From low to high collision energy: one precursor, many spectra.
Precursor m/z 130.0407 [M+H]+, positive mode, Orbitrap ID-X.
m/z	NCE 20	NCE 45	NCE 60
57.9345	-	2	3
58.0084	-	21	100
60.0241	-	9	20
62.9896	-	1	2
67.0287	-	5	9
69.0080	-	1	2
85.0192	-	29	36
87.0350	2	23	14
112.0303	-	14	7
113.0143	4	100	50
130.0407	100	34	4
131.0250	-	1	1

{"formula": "C4H4FN3O", "name": "5-Fluorocytosine", "smiles": "Nc1[nH]c(=O)ncc1F"}
